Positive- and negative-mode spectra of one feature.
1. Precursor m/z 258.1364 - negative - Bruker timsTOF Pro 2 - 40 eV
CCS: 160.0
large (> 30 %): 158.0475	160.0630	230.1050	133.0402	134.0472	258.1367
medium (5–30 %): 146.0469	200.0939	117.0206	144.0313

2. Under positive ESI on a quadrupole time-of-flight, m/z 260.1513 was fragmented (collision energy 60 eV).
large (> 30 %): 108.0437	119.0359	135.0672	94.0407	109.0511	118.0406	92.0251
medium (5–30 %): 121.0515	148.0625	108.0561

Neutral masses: 259.1437 from 258.1364 as [M-H]-, 259.1440 from 260.1513 as [M+H]+.
{"formula": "C13H17N5O", "fragments": "from the [M-H]- precursor, 230.1050 C11H12N5O-, 160.0630 C7H6N5-, 158.0475 C7H4N5-, 146.0469 C6H4N5-, 134.0472 C5H4N5-", "smiles": "c1nc(N2CCOCC3(CCC3)C2)c2[nH]cnc2n1"}
